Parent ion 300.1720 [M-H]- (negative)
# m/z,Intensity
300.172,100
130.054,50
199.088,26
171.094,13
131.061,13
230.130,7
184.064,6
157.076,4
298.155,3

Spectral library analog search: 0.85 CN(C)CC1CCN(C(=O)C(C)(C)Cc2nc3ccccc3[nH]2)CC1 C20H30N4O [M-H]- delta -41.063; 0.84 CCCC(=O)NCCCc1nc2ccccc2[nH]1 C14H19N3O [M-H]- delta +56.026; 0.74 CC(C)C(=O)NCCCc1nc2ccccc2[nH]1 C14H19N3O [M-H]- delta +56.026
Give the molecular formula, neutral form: C17H23N3O2
Which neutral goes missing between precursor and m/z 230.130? C4H6O
Top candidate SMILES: c12ccccc1[nH]c(CC(C)(C)C(=O)NCC(O)C1CC1)n2
What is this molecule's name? 3-(1H-1,3-benzodiazol-2-yl)-N-(2-cyclopropyl-2-hydroxyethyl)-2,2-dimethylpropanamide
Instrument: Bruker timsTOF Pro 2
Collision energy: 20/40/60 eV combined
Collision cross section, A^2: 173.7
